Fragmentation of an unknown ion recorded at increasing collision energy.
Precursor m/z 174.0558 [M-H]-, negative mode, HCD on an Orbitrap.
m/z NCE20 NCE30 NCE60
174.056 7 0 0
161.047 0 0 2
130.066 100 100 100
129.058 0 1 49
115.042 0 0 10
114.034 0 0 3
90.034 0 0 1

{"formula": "C10H9NO2", "smiles": "Cc1cccc2[nH]c(C(=O)O)cc12"}
